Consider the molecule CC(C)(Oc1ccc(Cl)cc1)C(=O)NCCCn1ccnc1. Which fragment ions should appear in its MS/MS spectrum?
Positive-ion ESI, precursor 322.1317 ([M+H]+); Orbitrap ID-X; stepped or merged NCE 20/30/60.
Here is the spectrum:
above 30% of base peak at m/z 127.099 [C7H13NO+]; 254.094 [C13H17ClNO2+]; 112.075 [C6H10NO+]; 322.131 [C16H21ClN3O2+].
5-30% at m/z 126.091 [C7H12NO+]; 69.033 [C4H5O+]; 99.067 [C5H9NO+]; 195.136 [C10H17N3O+].
below 5% at m/z 98.060 [C5H8NO+]; 70.041.
